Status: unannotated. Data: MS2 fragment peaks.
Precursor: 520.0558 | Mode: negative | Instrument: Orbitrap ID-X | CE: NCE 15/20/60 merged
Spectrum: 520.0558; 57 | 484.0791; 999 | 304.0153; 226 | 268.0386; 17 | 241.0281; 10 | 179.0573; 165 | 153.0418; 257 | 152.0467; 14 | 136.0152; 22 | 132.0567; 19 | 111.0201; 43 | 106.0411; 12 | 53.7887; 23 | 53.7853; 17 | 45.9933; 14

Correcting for [M+Cl]-, the parent compound comes out at 520.0558 - 34.9694 = 485.0864 Da.
Considering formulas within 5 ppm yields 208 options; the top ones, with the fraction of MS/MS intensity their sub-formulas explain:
C18H15N9O6S -0.4 ppm, 98%
C26H19N3O3S2 -0.8 ppm, 98%
C20H17Cl2N9O2 -3.8 ppm, 98%
Equally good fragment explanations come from C20H17Cl2N9O2 and C18H15N9O6S. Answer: C20H17Cl2N9O2, with -3.8 ppm error and RDBE 16.
Top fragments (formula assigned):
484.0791 C20H16Cl2N9O2-, loss of hydrogen chloride (ClH)
304.0153 C13H8Cl2N5-, loss of C7H9ClN4O2
179.0573 C7H7N4O2-, loss of C13H10Cl3N5
153.0418 C5H5N4O2-, loss of C15H12Cl3N5
Cleaved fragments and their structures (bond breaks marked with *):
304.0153 *Nc1ncc(-n2ccnc2)c(-c2ccc(Cl)cc2Cl)n1
179.0573 *CCNc1ccc([N+](=O)[O-])c(N)n1
153.0418 *Nc1ccc([N+](=O)[O-])c(N)n1
Conclusion: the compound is Nc1nc(NCCNc2ncc(-n3ccnc3)c(-c3ccc(Cl)cc3Cl)n2)ccc1[N+](=O)[O-], formula C20H17Cl2N9O2.
